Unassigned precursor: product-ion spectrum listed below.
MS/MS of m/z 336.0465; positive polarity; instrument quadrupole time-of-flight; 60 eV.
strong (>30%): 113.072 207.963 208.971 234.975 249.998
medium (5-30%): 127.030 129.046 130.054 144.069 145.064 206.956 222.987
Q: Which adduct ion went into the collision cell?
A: [M+H]+
Q: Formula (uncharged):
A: C13H14BrN5O
Q: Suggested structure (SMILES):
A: O=C1NCCN1CCNc1ncc(Br)c2cccnc12
Q: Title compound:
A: 1-{2-[(5-bromo-1,7-naphthyridin-8-yl)amino]ethyl}imidazolidin-2-one
